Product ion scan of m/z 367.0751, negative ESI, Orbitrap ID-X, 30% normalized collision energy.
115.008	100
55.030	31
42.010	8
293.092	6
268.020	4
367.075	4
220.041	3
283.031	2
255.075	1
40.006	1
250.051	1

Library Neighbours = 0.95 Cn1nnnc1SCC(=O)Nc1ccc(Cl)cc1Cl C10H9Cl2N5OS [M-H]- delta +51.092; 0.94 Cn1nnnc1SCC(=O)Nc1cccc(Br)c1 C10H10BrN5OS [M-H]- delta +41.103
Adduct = [M-H]-
Candidate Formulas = C17H18FO6P (-0.3 ppm), C14H17ClN6O2S (+0.4 ppm), C17H10F2N6O2 (-2.6 ppm), C11H18ClFN6O3S (-2.7 ppm); 75 CHNOPSFCl formulas within 5 ppm
Formula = C14H17ClN6O2S
Groups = amide; aniline nitrogen; thioether; benzene ring; morpholine; aryl chloride
Smiles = Cn1nnnc1SCC(=O)Nc1cc(Cl)ccc1N1CCOCC1
